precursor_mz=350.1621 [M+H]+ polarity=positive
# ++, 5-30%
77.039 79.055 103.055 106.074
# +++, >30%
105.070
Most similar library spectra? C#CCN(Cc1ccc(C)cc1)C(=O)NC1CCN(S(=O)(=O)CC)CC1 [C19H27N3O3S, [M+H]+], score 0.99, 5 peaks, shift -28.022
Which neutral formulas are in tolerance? C19H19N5O2 (+2.7 ppm), C16H20F5N3 (-8.3 ppm), C13H24ClN5O4 (+9.0 ppm); 53 CHNOPSFCl formulas within 10 ppm
So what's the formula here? C19H19N5O2
RDBE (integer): 13
Which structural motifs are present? amide, benzene ring, pyridine, pyrazole
Best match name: N-{1-[(3-methylphenyl)methyl]-1H-pyrazol-5-yl}-N'-[(pyridin-3-yl)methyl]ethanediamide
Write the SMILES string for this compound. Cc1cccc(Cn2nccc2NC(=O)C(=O)NCc2cccnc2)c1
Which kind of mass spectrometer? Bruker timsTOF Pro 2
Which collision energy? 40 eV
Collision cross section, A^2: 193.3
